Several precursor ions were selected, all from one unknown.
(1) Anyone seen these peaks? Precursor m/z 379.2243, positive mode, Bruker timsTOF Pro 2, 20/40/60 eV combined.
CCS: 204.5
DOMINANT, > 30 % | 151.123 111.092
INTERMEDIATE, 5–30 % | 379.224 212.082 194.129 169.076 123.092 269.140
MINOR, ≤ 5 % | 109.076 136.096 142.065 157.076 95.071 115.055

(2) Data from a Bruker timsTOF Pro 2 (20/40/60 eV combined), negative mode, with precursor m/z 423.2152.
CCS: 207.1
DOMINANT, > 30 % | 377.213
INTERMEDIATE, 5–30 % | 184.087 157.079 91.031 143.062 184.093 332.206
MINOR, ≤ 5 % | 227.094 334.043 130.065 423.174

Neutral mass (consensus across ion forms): 378.2170 from 379.2243 as [M+H]+, 378.2170 from 423.2152 as [M+HCOO]-
1. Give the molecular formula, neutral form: C21H26N6O
2. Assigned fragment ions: from the [M+HCOO]- precursor, 377.213 C21H25N6O-, 227.094 C12H11N4O-, 157.079 C10H9N2-, 143.062 C9H7N2-, 91.031 C5H3N2-
3. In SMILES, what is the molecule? CCC(NC(=O)N1Cc2cnn(-c3ccccc3)c2C1)c1c(C)nn(C)c1C
